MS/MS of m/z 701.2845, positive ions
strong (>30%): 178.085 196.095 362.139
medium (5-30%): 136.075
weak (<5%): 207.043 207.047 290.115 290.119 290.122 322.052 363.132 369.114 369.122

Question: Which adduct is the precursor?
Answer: [2M+Na]+
Question: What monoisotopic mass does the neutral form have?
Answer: 339.1482
Question: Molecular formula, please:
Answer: C17H22FNO5
Question: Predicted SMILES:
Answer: C(=O)(Cc1ccc(OC)c(F)c1)N(CCC(=O)O)CC1CCCO1
Question: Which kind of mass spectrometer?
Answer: Bruker timsTOF Pro 2
Question: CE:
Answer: 60 eV
Question: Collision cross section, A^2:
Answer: 249.7
